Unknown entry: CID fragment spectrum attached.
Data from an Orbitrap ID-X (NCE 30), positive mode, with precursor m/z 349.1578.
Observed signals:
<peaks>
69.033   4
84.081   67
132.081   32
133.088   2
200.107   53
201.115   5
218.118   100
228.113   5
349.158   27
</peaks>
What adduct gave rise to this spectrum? [M+H]+. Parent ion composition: C18H25N2O3S+. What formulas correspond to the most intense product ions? 201.115 C13H15NO+, 200.107 C13H14NO+, 132.081 C9H10N+, 84.081 C5H10N+, 69.033 C4H5O+. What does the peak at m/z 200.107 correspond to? C13H14NO+. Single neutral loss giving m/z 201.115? C5H10NO2S. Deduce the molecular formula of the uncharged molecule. C18H24N2O3S. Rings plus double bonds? 8. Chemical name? 1-CYCLOPROPANECARBONYL-5-METHYL-6-(PIPERIDINE-1-SULFONYL)-2,3-DIHYDRO-1H-INDOLE. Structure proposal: Cc1cc2c(cc1S(=O)(=O)N1CCCCC1)N(C(=O)C1CC1)CC2.
